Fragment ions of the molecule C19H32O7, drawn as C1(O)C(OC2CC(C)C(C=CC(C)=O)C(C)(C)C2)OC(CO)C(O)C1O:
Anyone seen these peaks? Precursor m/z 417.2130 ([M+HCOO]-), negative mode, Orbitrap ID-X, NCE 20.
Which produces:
44.998 999 CHO2-
161.046 20 C6H9O5-
371.206 51 C19H31O7-
417.210 50
